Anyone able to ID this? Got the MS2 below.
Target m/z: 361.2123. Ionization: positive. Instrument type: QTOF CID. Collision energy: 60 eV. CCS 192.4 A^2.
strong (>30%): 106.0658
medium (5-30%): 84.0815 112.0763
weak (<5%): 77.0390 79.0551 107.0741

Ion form [M+H]+; neutral M computed as 361.2123 - 1.0073 = 360.2050.
40 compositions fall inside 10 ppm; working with C20H28N2O4 (+0.3 ppm; RDBE 8).
Annotated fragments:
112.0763 C6H10NO+, loss of C14H19NO3
106.0658 C7H8N+, loss of C13H21NO4
84.0815 C5H10N+, loss of C15H19NO4; tetrahydropyridinium (piperidine type)
79.0551 C6H7+, loss of C14H22N2O4
77.0390 C6H5+, loss of C14H24N2O4; phenyl
Parts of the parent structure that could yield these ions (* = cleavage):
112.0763 *NC(=O)CC(C)(C)C
106.0658 *Cc1ccc(N*)cc1
84.0815 *C1CCCN(*)C1
79.0551 *c1ccc(*)cc1
Note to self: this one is CC(C)(C)CC(=O)Nc1ccc(CC(=O)N2CCCC(C(=O)O)C2)cc1, C20H28N2O4.
